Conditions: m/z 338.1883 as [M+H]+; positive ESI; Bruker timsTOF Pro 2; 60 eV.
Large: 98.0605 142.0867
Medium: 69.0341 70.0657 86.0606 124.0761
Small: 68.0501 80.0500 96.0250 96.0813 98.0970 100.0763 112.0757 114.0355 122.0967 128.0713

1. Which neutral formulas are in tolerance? C19H28ClNO2 (+0.5 ppm), C10H24FN9OS (+0.5 ppm), C17H24FN3O3 (+2.5 ppm); 31 CHNOPSFCl formulas within 10 ppm
2. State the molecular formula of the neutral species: C17H24FN3O3
3. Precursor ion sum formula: C17H25FN3O3+
4. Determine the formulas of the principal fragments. 142.0867 C7H12NO2+, 98.0605 C5H8NO+, 70.0657 C4H8N+
5. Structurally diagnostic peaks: 70.0657 = pyrrolinium (proline/pyrrolidine immonium)
6. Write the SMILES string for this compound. C1CC(Oc2ncccc2F)CCN1CC(O)CN1CCCC1=O
